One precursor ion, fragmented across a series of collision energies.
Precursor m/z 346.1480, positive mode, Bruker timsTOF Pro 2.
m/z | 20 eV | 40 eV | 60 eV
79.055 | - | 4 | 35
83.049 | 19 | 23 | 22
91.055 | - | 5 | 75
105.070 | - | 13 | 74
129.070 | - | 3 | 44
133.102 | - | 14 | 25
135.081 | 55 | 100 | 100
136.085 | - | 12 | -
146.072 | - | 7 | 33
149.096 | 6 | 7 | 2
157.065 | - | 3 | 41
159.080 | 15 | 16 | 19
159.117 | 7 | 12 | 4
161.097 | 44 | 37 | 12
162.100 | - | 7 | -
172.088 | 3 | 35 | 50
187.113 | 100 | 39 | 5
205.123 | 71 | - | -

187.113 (C13H15O+) is most intense at low collision energy but is overtaken by 135.081 (C9H11O+) at high collision energy.
What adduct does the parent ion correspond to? [M+H]+
Peak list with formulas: 205.123 C13H17O2+; 187.113 C13H15O+; 172.088 C12H12O+; 161.097 C11H13O+; 159.117 C12H15+; 159.080 C11H11O+; 157.065 C11H9O+; 146.072 C10H10O+
Molecular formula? C19H23NO3S
Resolved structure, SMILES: Cc1ccc(CNC(=O)Cc2cccs2)c(OCC2CCOC2)c1
